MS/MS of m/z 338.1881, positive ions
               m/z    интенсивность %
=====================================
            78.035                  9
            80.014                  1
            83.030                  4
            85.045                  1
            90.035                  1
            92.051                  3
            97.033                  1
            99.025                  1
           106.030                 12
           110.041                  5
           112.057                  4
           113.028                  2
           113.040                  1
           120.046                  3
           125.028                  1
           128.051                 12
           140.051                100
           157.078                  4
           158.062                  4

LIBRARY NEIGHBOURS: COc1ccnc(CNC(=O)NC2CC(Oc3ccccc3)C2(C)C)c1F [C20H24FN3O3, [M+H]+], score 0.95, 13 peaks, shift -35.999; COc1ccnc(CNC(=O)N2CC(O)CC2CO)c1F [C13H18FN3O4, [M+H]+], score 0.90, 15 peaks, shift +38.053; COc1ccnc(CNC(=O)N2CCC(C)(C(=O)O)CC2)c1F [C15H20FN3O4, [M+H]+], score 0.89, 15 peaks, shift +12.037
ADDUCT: [M+H]+
FORMULA: C17H24FN3O3
GROUPS: methoxy; urea; pyridine; aryl fluoride
SMILES: COc1ccnc(CNC(=O)NC2CC3(COC(C)(C)C3)C2)c1F
INSTRUMENT: Bruker timsTOF Pro 2
COLLISION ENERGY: 60 eV
CCS: 189.0
